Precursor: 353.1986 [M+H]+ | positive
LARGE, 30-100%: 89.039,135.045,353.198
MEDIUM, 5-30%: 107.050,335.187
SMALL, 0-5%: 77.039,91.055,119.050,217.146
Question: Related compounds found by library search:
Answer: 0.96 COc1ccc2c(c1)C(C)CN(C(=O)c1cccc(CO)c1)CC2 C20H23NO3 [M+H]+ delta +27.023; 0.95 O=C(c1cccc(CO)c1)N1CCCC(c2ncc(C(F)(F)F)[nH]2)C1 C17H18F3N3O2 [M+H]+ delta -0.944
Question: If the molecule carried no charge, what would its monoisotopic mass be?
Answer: 352.1899
Question: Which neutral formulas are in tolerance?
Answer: C20H24N4O2 (+4.0 ppm), C15H30FN2O4P (-4.0 ppm), C12H28N6O4S (+5.8 ppm), C15H25ClN8 (+6.4 ppm), C18H34Cl2O2 (-6.4 ppm); 37 CHNOPSFCl formulas within 10 ppm
Question: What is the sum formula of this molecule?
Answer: C20H24N4O2
Question: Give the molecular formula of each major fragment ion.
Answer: 335.187 C20H23N4O+; 135.045 C8H7O2+; 107.050 C7H7O+; 89.039 C7H5+
Question: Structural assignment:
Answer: O=C(c1cccc(CO)c1)N1CC(c2nc(C3CC3)n[nH]2)C(C2CC2)C1
Question: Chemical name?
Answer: {3-[(3R,4R)-3-cyclopropyl-4-(3-cyclopropyl-1H-1,2,4-triazol-5-yl)pyrrolidine-1-carbonyl]phenyl}methanol
Question: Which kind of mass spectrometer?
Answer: Bruker timsTOF Pro 2
Question: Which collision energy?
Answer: stepped 20/40/60 eV
Question: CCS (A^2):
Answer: 188.3
